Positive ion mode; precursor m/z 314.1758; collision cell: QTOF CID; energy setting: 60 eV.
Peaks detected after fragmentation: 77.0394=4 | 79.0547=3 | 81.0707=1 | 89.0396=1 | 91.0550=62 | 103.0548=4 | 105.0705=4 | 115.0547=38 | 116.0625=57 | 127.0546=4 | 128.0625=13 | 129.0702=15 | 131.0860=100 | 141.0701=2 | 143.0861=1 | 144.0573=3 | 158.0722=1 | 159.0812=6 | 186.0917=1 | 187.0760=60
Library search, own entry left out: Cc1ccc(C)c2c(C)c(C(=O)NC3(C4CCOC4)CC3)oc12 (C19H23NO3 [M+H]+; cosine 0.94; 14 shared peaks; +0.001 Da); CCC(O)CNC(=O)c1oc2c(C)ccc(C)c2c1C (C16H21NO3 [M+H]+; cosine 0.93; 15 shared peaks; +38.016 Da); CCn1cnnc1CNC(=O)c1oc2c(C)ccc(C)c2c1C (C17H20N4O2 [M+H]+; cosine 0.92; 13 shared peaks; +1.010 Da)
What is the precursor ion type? [M+H]+
Formula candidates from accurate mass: C12H23N7OS (+0.1 ppm), C13H29Cl2N3O (-0.8 ppm), C16H24FNO4 (-1.3 ppm), C19H23NO3 (+2.3 ppm), C14H21F2N5O (-9.2 ppm); 26 CHNOPSFCl formulas within 10 ppm
Empirical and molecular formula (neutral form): C19H23NO3
Motif-indicating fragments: 77.0394 = phenyl
Determine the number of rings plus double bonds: 9
Structure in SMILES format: Cc1ccc(C)c2c(C)c(C(=O)N3CC4(CCOCC4)C3)oc12
